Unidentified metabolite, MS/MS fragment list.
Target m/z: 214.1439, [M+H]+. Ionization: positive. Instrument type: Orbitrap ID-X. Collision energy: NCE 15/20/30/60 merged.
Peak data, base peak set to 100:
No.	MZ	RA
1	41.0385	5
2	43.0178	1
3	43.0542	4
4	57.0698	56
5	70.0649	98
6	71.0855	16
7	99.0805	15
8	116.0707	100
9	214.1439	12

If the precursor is [M+H]+, then M = 214.1439 - 1.0073 = 213.1366 Da.
Within 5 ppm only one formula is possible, C11H19NO3, with an error of +0.6 ppm and RDBE 3.
Interpretation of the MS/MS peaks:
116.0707 C5H10NO2+, loss of C6H10O
99.0805 C6H11O+, loss of C5H9NO2
71.0855 C5H11+, loss of C6H9NO3
70.0649 C4H8N+, loss of C7H12O3; pyrrolinium (proline/pyrrolidine immonium)
57.0698 C4H9+, loss of C7H11NO3; butyl cation
43.0542 C3H7+, loss of C8H13NO3
41.0385 C3H5+, loss of C8H15NO3
Matched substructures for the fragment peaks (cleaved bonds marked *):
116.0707 *N1CCCC1C(=O)O
99.0805 *C(=O)CC(C)(C)C
71.0855 *CC(C)(C)C
70.0649 *C1CCCN1*
We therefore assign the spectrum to CC(C)(C)CC(=O)N1CCCC1C(=O)O, a compound of formula C11H19NO3.
